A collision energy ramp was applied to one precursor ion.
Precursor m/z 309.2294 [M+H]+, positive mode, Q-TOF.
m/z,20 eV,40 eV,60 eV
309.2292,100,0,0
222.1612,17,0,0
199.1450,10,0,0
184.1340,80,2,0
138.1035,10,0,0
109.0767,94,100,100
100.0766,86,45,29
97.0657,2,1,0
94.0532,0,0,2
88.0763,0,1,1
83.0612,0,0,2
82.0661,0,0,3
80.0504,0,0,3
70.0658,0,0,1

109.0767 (C6H9N2+) becomes the base peak at high energy, while 309.2292 (C16H29N4O2+) holds that role at low energy.
FRAGMENTS: 222.1612 C12H20N3O+, 199.1450 C10H19N2O2+, 184.1340 C10H18NO2+, 138.1035 C7H12N3+, 109.0767 C6H9N2+, 100.0766 C5H10NO+
FORMULA: C16H28N4O2
SMILES: Cc1cnn(C)c1CNCC1(N2CCOCC2)CCCOC1
